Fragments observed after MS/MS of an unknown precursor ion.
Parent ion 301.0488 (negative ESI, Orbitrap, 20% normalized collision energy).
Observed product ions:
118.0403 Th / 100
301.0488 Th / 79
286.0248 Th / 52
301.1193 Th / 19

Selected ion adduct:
[M-H]-
Formula:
C14H11ClN4O2
Top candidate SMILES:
c1(Cl)cc(NC(=O)c2ccc3nccn3n2)ccc1OC
